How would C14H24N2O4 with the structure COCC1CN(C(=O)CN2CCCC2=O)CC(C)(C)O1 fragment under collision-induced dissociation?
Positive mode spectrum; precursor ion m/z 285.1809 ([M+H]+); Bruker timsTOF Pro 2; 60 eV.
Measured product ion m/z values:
68.0501 8 C4H6N+
69.0340 17 C4H5O+
70.0658 50 C4H8N+
98.0606 100 C5H8NO+
CCS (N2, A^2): 168.7
